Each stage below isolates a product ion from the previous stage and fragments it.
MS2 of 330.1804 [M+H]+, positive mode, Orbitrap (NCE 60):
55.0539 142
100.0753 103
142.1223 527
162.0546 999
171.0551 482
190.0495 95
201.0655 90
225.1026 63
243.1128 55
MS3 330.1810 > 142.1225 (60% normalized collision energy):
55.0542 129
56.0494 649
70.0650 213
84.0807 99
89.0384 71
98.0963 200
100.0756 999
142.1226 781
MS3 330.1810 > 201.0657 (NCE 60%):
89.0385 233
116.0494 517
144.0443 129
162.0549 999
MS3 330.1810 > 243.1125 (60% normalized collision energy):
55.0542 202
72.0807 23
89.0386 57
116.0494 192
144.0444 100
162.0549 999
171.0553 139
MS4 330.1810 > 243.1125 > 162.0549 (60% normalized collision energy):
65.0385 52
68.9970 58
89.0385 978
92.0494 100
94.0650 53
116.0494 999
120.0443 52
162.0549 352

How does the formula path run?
C18H24N3O3+ -(C10H8N2O2)-> C8H16NO+
C18H24N3O3+ -(C7H15NO)-> C11H9N2O2+
C18H24N3O3+ -(C4H9NO)-> C14H15N2O2+
- Proposed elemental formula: C18H23N3O3
- Compound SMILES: O=C(NCCCCN1CCOCC1)c1cc(=O)c2ccccc2[nH]1
